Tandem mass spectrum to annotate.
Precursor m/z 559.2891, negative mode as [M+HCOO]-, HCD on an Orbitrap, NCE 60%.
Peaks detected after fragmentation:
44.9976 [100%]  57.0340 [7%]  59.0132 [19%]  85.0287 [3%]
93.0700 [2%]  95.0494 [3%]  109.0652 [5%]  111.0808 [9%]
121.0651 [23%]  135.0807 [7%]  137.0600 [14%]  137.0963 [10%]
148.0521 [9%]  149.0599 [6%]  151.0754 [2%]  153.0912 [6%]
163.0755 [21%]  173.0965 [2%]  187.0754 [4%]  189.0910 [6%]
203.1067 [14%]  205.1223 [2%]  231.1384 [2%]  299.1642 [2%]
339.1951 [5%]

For [M+HCOO]- the neutral molecule weighs 559.2891 - 44.9982 = 514.2909.
Q: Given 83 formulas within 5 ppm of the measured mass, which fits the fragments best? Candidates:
C28H41F3O5 +0.6 ppm, 100%
C27H42N6S2 -0.7 ppm, 100%
C29H45F3S2 -1.1 ppm, 100%
C30H42O7 -4.2 ppm, 99%
Parsimony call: C30H42O7 (-4.2 ppm, RDBE 10) beats C28H41F3O5, which covers the fragments equally but needs more heteroatom kinds.
Reading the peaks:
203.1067 C13H15O2-, loss of C18H28O7
163.0755 C10H11O2-, loss of C21H32O7
148.0521 C9H8O2-, loss of C22H35O7
137.0963 C9H13O-, loss of C22H30O8
137.0600 C8H9O2-, loss of C23H34O7
121.0651 C8H9O-, loss of C23H34O8
111.0808 C7H11O-, loss of C24H32O8
Natural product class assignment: Terpenoids / Triterpenoids
Occurrence, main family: Cucurbitaceae
This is Cucurbitacin I (C30H42O7): CC(C)(O)C=CC(=O)C(C)(O)C1C(O)CC2(C)C3CC=C4C(C=C(O)C(=O)C4(C)C)C3(C)C(=O)CC12C
